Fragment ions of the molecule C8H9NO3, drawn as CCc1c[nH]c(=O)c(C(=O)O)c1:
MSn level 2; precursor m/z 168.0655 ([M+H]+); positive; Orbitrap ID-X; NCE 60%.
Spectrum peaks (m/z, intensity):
41.0384 86
53.0384 107
55.0176 82
65.0383 158
67.0539 999
77.0383 154
80.0492 126
93.0571 108
94.0285 146
94.0649 217
95.0489 347
140.0706 112
